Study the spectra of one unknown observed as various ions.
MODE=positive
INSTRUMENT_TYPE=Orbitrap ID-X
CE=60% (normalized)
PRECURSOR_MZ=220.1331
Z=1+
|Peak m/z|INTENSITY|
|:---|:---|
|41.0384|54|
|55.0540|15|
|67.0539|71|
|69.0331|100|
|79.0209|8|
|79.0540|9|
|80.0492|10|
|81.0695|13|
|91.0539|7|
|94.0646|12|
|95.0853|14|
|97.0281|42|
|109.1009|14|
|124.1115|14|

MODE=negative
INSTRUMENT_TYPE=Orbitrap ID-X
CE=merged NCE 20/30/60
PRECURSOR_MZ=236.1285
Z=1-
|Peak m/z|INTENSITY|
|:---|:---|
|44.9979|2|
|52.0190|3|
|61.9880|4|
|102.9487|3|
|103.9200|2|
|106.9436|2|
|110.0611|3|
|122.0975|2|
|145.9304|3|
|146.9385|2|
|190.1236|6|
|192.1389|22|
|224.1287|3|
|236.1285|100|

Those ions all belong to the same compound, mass 237.1364 from 220.1331 as [M+H-H2O]+, 237.1358 from 236.1285 as [M-H]-.
formula: C13H19NO3
fragments: from the [M-H]- precursor, 192.1389 C12H18NO-, 190.1236 C12H16NO-, 110.0611 C6H8NO-
smiles: O=C(O)C1(C(=O)N2CC3CCCCC3C2)CC1
